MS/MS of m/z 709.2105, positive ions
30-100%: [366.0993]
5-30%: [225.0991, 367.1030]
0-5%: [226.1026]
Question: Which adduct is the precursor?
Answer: [2M+Na]+
Question: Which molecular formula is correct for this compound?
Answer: C16H17N5O2S
Question: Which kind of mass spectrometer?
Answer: Bruker timsTOF Pro 2
Question: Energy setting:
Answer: 40 eV
Question: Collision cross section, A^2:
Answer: 264.7
